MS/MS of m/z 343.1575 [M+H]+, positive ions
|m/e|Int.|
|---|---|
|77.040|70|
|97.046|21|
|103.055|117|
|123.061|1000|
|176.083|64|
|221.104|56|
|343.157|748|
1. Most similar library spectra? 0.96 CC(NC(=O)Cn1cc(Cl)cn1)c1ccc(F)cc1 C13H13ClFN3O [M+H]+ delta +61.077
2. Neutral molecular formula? C18H19FN4O2
3. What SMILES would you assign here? Cc1ccc(CNC(=O)c2cc(N3CCNC(=O)C3)ccn2)cc1F
4. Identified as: N-[(3-fluoro-4-methylphenyl)methyl]-4-(3-oxopiperazin-1-yl)pyridine-2-carboxamide
5. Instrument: Bruker timsTOF Pro 2
6. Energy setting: stepped 20/40/60 eV
7. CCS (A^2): 190.6
